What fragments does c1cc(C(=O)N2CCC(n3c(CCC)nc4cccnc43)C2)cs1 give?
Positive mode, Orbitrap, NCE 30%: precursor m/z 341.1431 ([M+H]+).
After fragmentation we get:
m=162.1023;h=1000, m=110.9897;h=844, m=341.1422;h=340, m=180.0476;h=249
